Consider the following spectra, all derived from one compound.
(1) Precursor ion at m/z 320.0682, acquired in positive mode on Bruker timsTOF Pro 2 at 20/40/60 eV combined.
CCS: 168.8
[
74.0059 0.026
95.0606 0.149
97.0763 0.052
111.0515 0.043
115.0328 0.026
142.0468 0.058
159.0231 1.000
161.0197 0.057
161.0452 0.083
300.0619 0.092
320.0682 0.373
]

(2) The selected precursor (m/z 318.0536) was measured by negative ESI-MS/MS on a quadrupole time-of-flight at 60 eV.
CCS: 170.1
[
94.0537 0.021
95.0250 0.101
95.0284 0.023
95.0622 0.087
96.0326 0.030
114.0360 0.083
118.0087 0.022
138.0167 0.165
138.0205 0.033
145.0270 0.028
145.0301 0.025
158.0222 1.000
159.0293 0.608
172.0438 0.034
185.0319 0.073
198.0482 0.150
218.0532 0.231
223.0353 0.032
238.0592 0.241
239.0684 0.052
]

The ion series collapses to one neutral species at 319.0609 from 320.0682 as [M+H]+; 319.0609 from 318.0536 as [M-H]-.
Q: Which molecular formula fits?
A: C12H12F3N3O2S
Q: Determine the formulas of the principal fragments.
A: from the [M-H]- precursor, 158.0222 C7H3F3N-
Q: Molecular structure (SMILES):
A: Cc1nc(S(=O)(=O)Nc2ccc(C(F)(F)F)cc2)cn1C
Q: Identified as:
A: 1,2-dimethyl-N-[4-(trifluoromethyl)phenyl]-1H-imidazole-4-sulfonamide
